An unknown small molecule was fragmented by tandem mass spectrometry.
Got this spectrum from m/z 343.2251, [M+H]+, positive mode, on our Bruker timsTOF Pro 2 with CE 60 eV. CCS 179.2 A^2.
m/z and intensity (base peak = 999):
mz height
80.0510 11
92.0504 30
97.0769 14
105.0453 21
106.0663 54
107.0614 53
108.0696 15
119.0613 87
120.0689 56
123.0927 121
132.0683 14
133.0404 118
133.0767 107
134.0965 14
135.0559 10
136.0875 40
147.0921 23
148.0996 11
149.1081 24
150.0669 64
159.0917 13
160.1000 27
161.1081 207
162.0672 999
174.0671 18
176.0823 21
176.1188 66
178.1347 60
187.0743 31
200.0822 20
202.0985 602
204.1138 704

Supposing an [M+H]+ ion, M works out to 343.2251 - 1.0073 = 342.2178 Da.
Only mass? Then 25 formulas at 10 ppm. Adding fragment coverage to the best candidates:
C10H28ClFN10 +2.1 ppm, 52%
C20H29F3O +2.3 ppm, 69%
C18H26N6O +3.0 ppm, 100%
C22H30O3 -4.9 ppm, 46%
C13H26F4N6 +6.8 ppm, 70%
Evidence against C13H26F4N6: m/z 133.0404 is matched only by C7H5N2O+ from C18H26N6O.
Formula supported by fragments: C18H26N6O, +3.0 ppm, RDBE 9.
Main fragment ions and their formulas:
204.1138 C11H14N3O+, loss of C7H13N3
202.0985 C11H12N3O+, loss of C7H15N3
162.0672 C8H8N3O+, loss of C10H19N3
161.1081 C10H13N2+, loss of C8H14N4O
123.0927 C7H11N2+, loss of C11H16N4O
Fragment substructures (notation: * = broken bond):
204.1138 *C(=O)NCc1ccc(N2CCCC2)nc1
202.0985 *C(=O)NCc1ccc(N2CCCC2)nc1
161.1081 *Cc1ccc(N2CCCC2)nc1
123.0927 *C(C)c1cnn(C)c1C
Best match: Cc1c(C(C)NC(=O)NCc2ccc(N3CCCC3)nc2)cnn1C [C18H26N6O]
